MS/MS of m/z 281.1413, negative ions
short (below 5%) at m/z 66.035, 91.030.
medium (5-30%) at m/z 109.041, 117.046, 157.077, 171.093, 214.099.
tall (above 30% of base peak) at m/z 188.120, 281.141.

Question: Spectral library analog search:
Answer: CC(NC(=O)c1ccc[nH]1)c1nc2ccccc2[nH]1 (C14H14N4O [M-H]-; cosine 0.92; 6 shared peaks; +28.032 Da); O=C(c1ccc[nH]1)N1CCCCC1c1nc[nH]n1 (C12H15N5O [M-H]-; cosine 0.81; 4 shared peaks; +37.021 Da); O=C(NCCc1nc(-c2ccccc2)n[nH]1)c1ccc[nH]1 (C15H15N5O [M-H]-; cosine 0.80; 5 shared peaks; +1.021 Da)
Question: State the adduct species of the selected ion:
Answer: [M-H]-
Question: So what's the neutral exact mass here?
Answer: 282.1481
Question: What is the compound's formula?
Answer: C16H18N4O
Question: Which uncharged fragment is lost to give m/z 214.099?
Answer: C4H5N
Question: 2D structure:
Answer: CC(C)C(NC(=O)c1ccc[nH]1)c1nc2ccccc2[nH]1
Question: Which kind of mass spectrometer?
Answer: Bruker timsTOF Pro 2
Question: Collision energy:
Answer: 20/40/60 eV combined
Question: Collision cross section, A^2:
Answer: 168.9
